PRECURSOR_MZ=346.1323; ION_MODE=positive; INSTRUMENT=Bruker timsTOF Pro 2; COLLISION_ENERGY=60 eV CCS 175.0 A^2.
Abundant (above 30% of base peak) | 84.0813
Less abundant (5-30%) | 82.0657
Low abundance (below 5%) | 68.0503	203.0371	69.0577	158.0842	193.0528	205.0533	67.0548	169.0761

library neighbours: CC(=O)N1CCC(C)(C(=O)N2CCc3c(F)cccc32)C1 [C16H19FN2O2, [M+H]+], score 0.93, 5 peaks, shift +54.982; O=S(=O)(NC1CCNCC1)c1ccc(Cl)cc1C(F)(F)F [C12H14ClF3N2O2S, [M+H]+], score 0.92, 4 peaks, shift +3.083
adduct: [M+H]+
candidate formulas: C18H20ClN3O2 (+1.8 ppm), C16H25ClNO3P (-3.0 ppm), C10H25Cl2N7S (-5.5 ppm); 66 CHNOPSFCl formulas within 10 ppm
formula: C18H20ClN3O2
precursor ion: C18H21ClN3O2+
smiles: CC(=O)N1CCC(C)(C(=O)Nc2cccc3c(Cl)c(C)cnc23)C1
